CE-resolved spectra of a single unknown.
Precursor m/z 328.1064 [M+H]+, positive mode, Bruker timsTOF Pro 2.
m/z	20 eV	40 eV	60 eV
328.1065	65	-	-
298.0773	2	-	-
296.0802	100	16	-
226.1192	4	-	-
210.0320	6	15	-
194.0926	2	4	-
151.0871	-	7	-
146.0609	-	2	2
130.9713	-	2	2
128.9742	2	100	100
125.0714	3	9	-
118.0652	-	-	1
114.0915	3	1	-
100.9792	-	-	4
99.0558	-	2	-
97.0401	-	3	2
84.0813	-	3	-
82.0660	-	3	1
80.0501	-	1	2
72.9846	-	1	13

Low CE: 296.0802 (C13H15ClN3O3+) most intense. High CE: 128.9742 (C5H2ClO2+) most intense.
fragments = 296.0802 C13H15ClN3O3+, 210.0320 C10H9ClNO2+, 128.9742 C5H2ClO2+, 72.9846 C3H2Cl+
formula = C14H18ClN3O4
name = rac-(3aR,7aS)-5-(5-chlorofuran-2-carbonyl)-1-(2-methoxyethyl)-octahydro-1H-imidazo[4,5-c]pyridin-2-one
smiles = COCCN1C(=O)NC2CN(C(=O)c3ccc(Cl)o3)CCC21
